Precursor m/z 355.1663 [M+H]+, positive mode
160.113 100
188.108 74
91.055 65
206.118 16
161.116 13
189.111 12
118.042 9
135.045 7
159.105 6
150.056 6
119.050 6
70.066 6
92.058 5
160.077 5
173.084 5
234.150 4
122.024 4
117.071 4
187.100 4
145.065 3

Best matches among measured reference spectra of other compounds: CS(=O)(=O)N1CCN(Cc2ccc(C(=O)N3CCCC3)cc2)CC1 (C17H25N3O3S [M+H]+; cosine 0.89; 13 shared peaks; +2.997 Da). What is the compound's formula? C20H22N2O4. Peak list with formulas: 206.118 C12H16NO2+; 188.108 C12H14NO+; 160.113 C11H14N+; 118.042 C8H6O+; 91.055 C7H7+. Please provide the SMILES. CCOc1ncccc1C(=O)OCc1ccc(C(=O)N2CCCC2)cc1. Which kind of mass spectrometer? Bruker timsTOF Pro 2. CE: 40 eV. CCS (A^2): 194.1.
